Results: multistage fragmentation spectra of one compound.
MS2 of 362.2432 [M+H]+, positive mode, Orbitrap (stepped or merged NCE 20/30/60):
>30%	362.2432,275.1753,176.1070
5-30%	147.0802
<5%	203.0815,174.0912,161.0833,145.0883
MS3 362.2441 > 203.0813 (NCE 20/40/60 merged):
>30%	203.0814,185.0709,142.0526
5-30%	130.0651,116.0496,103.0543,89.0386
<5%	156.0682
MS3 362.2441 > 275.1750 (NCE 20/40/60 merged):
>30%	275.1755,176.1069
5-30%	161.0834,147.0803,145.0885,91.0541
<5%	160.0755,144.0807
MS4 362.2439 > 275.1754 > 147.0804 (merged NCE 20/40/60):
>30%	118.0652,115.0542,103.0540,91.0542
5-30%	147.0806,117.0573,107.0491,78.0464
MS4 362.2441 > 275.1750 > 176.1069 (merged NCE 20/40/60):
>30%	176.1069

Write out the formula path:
C20H32N3O3+ -(C9H21NO)-> C11H11N2O2+
C20H32N3O3+ -(C4H9NO)-> C16H23N2O2+ -(C6H12N2O)-> C10H11O+
C20H32N3O3+ -(C4H9NO)-> C16H23N2O2+ -(C5H9NO)-> C11H14NO+
formula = C20H31N3O3
smiles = COc1cccc2c1CCN(CC(=O)NCC(C)(C)N1CCOCC1)C2
